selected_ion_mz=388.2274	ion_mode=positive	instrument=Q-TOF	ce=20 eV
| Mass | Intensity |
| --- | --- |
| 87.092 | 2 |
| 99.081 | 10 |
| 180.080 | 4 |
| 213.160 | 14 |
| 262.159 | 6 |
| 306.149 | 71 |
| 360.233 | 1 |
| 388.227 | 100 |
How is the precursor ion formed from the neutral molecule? [M+H]+
Q: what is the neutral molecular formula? C18H33N3O4S
Can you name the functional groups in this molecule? amide, sulfonamide, piperazine
Any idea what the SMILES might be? CC1CCOC(C(=O)N2CCN(S(=O)(=O)N(C)C3CCCCC3)CC2)C1
